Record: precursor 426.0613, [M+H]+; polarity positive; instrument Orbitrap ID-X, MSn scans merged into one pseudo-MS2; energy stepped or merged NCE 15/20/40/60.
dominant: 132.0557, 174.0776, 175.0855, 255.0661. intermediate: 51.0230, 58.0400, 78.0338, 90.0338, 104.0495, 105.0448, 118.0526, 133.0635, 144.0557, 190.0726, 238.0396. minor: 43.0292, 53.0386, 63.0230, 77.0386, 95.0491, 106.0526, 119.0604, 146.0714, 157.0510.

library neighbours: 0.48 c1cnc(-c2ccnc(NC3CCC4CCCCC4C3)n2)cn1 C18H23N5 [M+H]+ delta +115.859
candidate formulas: C15H13F2N7O2S2 (0.0 ppm), C12H22F2NO7PS2 (-0.7 ppm), C12H18ClF2NO11 (+0.9 ppm), C21H12FNO8 (-1.6 ppm), C14H18ClF2N5O2S2 (-4.3 ppm); 133 CHNOPSFCl formulas within 5 ppm
formula: C15H13F2N7O2S2
smiles: c1(NC(=S)n2nc(Nc3ccc(S(N)(=O)=O)cc3)nc2N)c(F)cccc1F
name: Cdk1/2 Inhibitor III
